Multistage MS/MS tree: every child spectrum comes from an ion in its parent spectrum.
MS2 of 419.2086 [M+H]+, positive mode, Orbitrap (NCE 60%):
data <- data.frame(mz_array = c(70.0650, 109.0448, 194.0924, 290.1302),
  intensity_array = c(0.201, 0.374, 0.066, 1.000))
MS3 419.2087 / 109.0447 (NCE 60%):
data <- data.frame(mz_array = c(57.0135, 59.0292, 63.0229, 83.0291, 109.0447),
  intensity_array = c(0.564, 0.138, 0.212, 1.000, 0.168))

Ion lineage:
C21H28FN4O4+, minus C14H22N4O4 gives C7H6F+
formula: C21H27FN4O4
smiles: O=C(CN1CCC2(CC1)NC(=O)N(Cc1ccc(F)cc1)C2=O)NCC1CCCO1
